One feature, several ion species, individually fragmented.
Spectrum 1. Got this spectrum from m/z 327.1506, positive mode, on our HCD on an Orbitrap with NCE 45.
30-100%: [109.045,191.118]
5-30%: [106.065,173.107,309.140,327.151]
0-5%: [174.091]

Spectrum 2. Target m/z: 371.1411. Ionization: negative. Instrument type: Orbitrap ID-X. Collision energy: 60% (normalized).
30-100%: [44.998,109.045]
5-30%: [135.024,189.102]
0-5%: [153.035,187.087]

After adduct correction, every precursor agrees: 326.1433 from 327.1506 as [M+H]+; 326.1429 from 371.1411 as [M+HCOO]-.
formula: C19H19FN2O2
fragments: from the [M+H]+ precursor, 309.140 C19H18FN2O+, 191.118 C11H15N2O+, 173.107 C11H13N2+, 109.045 C7H6F+, 106.065 C7H8N+
smiles: Cc1ccc(NC(=O)Cc2ccc(F)cc2)cc1N1CCCC1=O
